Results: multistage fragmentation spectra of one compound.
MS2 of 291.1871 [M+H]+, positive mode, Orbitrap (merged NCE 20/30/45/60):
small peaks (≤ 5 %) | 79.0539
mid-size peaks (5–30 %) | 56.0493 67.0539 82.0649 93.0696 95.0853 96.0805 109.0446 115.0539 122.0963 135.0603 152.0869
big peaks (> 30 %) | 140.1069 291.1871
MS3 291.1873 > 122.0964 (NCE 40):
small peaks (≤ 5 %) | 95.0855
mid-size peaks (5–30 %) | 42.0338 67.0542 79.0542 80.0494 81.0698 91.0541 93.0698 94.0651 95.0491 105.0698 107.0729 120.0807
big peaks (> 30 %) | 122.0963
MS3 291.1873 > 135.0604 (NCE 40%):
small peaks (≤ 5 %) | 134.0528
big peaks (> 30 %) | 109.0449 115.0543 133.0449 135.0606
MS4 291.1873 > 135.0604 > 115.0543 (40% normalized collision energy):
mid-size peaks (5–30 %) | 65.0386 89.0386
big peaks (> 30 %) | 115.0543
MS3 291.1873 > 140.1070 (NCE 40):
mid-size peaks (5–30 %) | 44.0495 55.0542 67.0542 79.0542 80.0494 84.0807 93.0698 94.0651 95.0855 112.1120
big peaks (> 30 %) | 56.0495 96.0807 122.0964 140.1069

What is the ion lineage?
C17H24FN2O+ -(C9H12FNO)-> C8H12N+
C17H24FN2O+ -(C8H16N2O)-> C9H8F+ -(FH)-> C9H7+
C17H24FN2O+ -(C9H10FN)-> C8H14NO+
Based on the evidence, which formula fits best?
C17H23FN2O
What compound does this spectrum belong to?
N-[2-(3-fluorophenyl)cyclopropyl]-3-(piperidin-4-yl)propanamide
What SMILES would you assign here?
O=C(CCC1CCNCC1)NC1CC1c1cccc(F)c1
